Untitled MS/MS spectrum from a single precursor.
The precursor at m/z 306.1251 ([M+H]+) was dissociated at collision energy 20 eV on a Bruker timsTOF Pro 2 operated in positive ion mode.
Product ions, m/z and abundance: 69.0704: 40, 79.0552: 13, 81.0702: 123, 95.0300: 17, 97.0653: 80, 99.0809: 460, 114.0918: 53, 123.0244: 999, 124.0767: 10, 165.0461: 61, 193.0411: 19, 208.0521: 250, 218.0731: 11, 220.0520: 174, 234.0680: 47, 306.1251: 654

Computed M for [M+H]+: 306.1251 - 1.0073 = 305.1178
Entry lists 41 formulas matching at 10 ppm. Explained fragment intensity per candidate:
C15H16FN3O3 +0.8 ppm, 100%
C8H16FN9OS -1.4 ppm, 100%
C11H15N9S +2.3 ppm, 99%
C18H15N3O2 +4.6 ppm, 99%
C8H13F2N9O2 +5.9 ppm, 100%
C15H16FN3O3 and C8H13F2N9O2 tie on the fragments. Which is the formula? C15H16FN3O3 (+0.8 ppm, RDBE 9).
Observed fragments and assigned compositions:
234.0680 C11H9FN3O2+, loss of C4H8O
220.0520 C10H7FN3O2+, loss of C5H10O
208.0521 C9H7FN3O2+, loss of C6H10O
165.0461 C8H6FN2O+, loss of C7H11NO2
114.0918 C6H12NO+, loss of C9H5FN2O2
99.0809 C6H11O+, loss of C9H6FN3O2
97.0653 C6H9O+, loss of C9H8FN3O2
81.0702 C6H9+, loss of C9H8FN3O3
69.0704 C5H9+, loss of C10H8FN3O3
Final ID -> CC(NC(=O)c1noc(-c2ccc(F)cc2)n1)C1CCOC1 | C15H16FN3O3
